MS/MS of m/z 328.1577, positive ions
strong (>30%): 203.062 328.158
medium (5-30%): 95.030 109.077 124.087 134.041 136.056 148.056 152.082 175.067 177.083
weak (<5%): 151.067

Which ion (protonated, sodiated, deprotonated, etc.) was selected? [M+H]+. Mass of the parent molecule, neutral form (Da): 327.1495. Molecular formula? C17H18FN5O. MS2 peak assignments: 203.062 C11H8FN2O+; 177.083 C10H10FN2+; 152.082 C7H10N3O+. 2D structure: Cc1nn(C)c(C)c1NC(=O)c1cnn(-c2ccc(F)cc2)c1C. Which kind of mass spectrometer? Bruker timsTOF Pro 2. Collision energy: 20/40/60 eV combined. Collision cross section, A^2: 187.6.
